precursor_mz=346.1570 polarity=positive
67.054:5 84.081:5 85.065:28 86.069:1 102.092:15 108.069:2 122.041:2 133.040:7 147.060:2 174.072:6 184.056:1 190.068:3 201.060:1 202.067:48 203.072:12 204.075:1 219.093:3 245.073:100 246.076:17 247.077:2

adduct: [M+H]+
neutral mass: 345.1489
formula: C18H20FN3O3
fragments: 245.073 C13H10FN2O2+, 202.067 C12H9FNO+, 174.072 C11H9FN+, 102.092 C5H12NO+, 85.065 C5H9O+
smiles: O=C(NCc1ccc(Oc2ccc(F)cc2)nc1)NCC1CCCO1
instrument: Bruker timsTOF Pro 2
collision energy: 40 eV
ccs: 188.7
